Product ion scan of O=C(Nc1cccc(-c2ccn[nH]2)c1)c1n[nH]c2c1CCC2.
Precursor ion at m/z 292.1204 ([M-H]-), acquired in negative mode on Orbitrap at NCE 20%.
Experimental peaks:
1) (41.998,125)
2) (184.051,98)
3) (249.114,160)
4) (292.120,1000)
